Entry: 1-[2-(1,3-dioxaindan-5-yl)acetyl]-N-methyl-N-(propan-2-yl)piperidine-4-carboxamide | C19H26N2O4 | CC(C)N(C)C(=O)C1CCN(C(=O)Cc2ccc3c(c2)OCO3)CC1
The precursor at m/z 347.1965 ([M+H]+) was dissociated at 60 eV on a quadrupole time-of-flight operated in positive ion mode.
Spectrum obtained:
mz | RA | annotation
74.0963 | 0.02 | C4H12N+
77.0391 | 0.22 | C6H5+
79.0545 | 0.08 | C6H7+
82.0655 | 0.02 | C5H8N+
84.0811 | 0.27 | C5H10N+
94.0662 | 0.08 | C6H8N+
105.0344 | 0.09 | C7H5O+
112.0764 | 0.23 | C6H10NO+
135.0449 | 1.00 | C8H7O2+
CCS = 185.1
